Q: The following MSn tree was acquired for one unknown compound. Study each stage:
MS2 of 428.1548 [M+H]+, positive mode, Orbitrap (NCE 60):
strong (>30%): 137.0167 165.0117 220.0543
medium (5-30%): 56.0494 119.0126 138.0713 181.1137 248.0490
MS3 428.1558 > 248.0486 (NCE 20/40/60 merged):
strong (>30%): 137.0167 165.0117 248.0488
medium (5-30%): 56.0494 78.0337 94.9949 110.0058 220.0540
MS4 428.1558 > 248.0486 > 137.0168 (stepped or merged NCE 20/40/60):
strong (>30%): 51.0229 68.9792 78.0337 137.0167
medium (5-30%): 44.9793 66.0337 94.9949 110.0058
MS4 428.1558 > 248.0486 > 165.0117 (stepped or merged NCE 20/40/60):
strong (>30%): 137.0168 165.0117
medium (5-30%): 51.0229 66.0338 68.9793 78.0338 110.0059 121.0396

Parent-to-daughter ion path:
C21H23FN5O2S+ -(C10H13FN2)-> C11H10N3O2S+ -(C5H5NO2)-> C6H5N2S+
C21H23FN5O2S+ -(C10H13FN2)-> C11H10N3O2S+ -(C4H5NO)-> C7H5N2OS+
Q: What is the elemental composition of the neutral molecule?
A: C21H22FN5O2S
Q: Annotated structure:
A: CCc1nc2sc(C(c3ccco3)N3CCN(c4ccccc4F)CC3)c(O)n2n1
